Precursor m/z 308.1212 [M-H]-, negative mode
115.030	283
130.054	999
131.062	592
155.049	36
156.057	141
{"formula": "C18H16FN3O", "precursor_ion": "C18H15FN3O-", "smiles": "Cc1nc2c(C(=O)NC3CC3c3ccc(F)cc3)cccc2[nH]1", "instrument": "Bruker timsTOF Pro 2", "collision_energy": "60 eV", "ccs": "177.0"}
